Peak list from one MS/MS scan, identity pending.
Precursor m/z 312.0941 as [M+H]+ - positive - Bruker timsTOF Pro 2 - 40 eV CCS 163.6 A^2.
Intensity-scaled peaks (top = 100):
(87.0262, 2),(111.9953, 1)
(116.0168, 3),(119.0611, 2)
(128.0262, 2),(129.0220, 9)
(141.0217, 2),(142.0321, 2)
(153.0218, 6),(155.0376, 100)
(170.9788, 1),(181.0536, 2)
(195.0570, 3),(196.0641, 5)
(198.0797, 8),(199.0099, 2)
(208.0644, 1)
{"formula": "C14H18ClN3OS", "smiles": "C=CCSCC(=O)N1CCN(c2ncccc2Cl)CC1"}
